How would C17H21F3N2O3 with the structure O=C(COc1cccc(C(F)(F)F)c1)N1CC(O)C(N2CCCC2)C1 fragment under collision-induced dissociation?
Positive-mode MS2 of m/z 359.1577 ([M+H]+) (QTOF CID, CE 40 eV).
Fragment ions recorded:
+++ (over 30%): [315.1322 / 175.0371 / 84.0816 / 80.0502]
++ (5 to 30%): [359.1587 / 147.0423 / 145.0262 / 137.1078 / 127.0633 / 127.0360 / 124.0764 / 111.0924 / 97.0891 / 96.0815 / 72.0813 / 70.0658]
